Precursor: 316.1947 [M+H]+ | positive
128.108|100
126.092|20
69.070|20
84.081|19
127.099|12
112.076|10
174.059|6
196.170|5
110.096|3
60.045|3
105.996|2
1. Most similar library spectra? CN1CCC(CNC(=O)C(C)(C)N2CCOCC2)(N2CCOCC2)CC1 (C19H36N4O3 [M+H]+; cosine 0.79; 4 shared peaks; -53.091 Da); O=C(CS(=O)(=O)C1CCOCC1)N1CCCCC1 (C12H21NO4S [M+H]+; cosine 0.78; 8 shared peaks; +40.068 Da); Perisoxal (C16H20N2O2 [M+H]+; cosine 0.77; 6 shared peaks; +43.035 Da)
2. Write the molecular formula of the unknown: C16H29NO3S
3. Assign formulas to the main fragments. 128.108 C7H14NO+, 126.092 C7H12NO+, 69.070 C5H9+
4. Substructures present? amide; sulfone
5. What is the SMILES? C1CCCC1N(C(=O)CS(=O)(=O)C(C)(C)C)C1CCCC1
6. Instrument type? Bruker timsTOF Pro 2
7. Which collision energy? 40 eV
8. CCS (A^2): 174.2
